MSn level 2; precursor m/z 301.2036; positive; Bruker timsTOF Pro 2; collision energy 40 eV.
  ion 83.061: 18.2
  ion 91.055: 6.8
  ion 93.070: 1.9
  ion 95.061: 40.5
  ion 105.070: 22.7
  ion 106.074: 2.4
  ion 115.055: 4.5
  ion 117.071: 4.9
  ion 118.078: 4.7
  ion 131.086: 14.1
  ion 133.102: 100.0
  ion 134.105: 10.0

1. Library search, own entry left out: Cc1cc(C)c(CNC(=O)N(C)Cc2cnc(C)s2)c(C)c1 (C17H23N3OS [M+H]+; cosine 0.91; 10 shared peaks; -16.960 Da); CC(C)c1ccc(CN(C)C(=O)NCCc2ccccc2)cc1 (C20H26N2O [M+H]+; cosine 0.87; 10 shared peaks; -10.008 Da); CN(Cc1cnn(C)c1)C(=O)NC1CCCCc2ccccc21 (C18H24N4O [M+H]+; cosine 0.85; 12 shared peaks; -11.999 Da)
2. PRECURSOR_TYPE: [M+H]+
3. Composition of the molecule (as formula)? C17H24N4O
4. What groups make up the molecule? urea; benzene ring; pyrazole
5. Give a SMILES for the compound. Cc1cc(C)cc(C(C)NC(=O)N(C)Cc2cnn(C)c2)c1
